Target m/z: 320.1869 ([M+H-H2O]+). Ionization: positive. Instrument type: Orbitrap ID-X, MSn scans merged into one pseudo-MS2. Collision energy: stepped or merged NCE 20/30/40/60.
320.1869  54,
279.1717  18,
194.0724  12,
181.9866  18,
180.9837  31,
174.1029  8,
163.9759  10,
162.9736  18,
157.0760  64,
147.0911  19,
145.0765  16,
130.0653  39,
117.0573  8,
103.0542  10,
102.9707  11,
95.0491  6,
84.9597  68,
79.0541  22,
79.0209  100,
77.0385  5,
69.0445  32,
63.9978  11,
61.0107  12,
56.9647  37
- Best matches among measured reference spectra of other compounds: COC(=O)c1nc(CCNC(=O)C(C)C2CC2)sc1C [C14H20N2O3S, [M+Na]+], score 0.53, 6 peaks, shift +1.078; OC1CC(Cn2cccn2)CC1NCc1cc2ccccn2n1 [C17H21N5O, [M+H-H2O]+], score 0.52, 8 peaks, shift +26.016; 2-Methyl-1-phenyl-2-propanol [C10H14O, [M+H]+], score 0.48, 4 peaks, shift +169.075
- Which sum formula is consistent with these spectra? C19H23N5O
- Give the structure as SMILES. OC1CC(Cn2cccn2)CC1NCc1ccnn1-c1ccccc1
